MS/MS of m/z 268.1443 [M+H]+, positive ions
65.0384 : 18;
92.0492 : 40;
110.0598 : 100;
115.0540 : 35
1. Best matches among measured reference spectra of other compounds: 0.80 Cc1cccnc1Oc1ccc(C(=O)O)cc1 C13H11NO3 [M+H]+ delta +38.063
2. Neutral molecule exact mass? 267.1372
3. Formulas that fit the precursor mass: C16H17N3O (-0.5 ppm), C8H19ClFN7 (-1.6 ppm), C8H21N5O3S (+1.9 ppm), C11H17F4N3 (+4.4 ppm); 5 CHNOPSFCl formulas within 5 ppm
4. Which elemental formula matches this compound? C16H17N3O
5. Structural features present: amide; primary amine; benzene ring; pyridine
6. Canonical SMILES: Cc1cccc(C(=O)NC2Cc3ccccc3C2N)n1
7. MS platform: Orbitrap ID-X
8. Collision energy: NCE 60
